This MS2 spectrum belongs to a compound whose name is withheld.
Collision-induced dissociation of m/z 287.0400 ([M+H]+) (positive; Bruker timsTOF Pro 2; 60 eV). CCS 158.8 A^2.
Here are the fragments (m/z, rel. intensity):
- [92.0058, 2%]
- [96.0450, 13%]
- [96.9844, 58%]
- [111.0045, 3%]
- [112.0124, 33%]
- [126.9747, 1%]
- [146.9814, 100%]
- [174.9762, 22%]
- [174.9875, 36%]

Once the [M+H]+ adduct is accounted for, M = 287.0400 - 1.0073 = 286.0327 Da.
Q: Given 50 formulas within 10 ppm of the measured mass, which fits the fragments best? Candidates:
C8H10F3N2O4P -1.1 ppm, 100%
C12H9ClF2N2O2 +2.3 ppm, 100%
C11H9F2N2O3P +2.9 ppm, 100%
C8H10F3N2O4P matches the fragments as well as C12H9ClF2N2O2; still, the formula is C12H9ClF2N2O2 (+2.3 ppm, RDBE 8).
Taking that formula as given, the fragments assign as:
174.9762 C7H2ClF2O+, loss of C5H8N2O
146.9814 C6H2ClF2+, loss of C6H8N2O2
112.0124 C6H2F2+, loss of C6H8ClN2O2
111.0045 C6HF2+, loss of C6H9ClN2O2
Q: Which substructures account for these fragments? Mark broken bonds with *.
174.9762 *C(=O)c1cc(F)c(F)cc1Cl
146.9814 *c1cc(F)c(F)cc1Cl
112.0124 *c1cc(F)c(F)cc1*
111.0045 *c1cc(F)c(F)cc1*
All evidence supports C12H9ClF2N2O2 with the connectivity Fc1cc(Cl)c(C(=O)NCc2ncc(C)o2)cc1F.
